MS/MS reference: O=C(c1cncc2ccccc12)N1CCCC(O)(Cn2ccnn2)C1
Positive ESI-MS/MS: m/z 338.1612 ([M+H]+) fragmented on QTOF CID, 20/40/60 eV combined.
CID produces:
strong (>30%): 128.050 [C9H6N+] 156.045 [C10H6NO+] 338.162 [C18H20N5O2+]
medium (5-30%): 101.039
weak (<5%): 77.038 [C6H5+] 96.081 [C6H10N+] 239.118 [C15H15N2O+]
